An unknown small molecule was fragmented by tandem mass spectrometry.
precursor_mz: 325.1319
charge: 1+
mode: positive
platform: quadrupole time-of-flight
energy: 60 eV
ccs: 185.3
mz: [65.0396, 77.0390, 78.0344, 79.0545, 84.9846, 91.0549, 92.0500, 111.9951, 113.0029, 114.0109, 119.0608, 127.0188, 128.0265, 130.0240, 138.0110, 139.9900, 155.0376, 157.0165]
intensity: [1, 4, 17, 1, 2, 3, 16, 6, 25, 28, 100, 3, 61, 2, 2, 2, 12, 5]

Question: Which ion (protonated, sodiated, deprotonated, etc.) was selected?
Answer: [M+H]+
Question: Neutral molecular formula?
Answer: C16H21ClN2O3
Question: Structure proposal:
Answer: CCOC1CC(NC(=O)c2ccncc2Cl)C12CCOCC2
